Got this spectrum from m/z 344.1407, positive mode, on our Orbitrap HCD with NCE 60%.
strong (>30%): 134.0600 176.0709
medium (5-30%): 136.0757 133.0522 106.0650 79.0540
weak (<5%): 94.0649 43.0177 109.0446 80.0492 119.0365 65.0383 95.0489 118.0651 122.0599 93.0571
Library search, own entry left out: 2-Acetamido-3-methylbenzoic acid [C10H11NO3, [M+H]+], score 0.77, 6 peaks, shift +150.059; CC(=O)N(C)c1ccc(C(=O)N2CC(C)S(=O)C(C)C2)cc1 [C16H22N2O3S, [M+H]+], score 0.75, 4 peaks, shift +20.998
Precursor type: [M+H]+
Molecule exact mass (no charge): 343.1332
Formula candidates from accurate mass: C18H18FN3O3 (+0.6 ppm), C11H18FN9OS (-1.4 ppm), C13H22ClN7S (-3.4 ppm), C17H23ClFNO3 (-4.7 ppm); 30 CHNOPSFCl formulas within 5 ppm
Top-ranked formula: C18H18FN3O3
Is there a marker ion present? 109.0446 = fluorobenzyl
Detected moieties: urea; benzene ring; furan; aryl fluoride
Connectivity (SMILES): Cc1noc(C)c1-c1ccc(CNC(=O)NCc2ccc(F)cc2)o1
